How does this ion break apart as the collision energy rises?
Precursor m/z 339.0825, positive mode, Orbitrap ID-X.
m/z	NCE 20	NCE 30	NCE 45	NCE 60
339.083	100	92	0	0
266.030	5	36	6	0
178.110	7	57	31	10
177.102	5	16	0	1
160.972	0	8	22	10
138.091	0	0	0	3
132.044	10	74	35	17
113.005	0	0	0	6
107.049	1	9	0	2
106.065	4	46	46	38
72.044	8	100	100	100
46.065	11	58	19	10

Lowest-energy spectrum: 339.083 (C15H19N2O3S2+) on top. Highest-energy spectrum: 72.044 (C3H6NO+) on top.
1. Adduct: [M+H]+
2. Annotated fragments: 266.030 C12H12NO2S2+; 178.110 C10H14N2O+; 177.102 C10H13N2O+; 160.972 C5H5O2S2+; 132.044 C8H6NO+; 106.065 C7H8N+; 72.044 C3H6NO+; 46.065 C2H8N+
3. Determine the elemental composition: C15H18N2O3S2
4. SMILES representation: c1(NS(=O)(=O)c2ccc(C)s2)ccc(CC(=O)N(C)C)cc1
